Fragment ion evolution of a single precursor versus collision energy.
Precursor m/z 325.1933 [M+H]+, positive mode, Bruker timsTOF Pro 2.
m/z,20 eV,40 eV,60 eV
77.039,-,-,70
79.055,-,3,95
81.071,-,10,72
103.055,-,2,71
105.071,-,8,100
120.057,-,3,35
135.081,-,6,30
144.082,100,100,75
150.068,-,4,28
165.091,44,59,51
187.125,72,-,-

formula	C17H25FN2O3
smiles	COc1ccc(C(C)NC(=O)N2CCCC(C)(F)C2)c(OC)c1
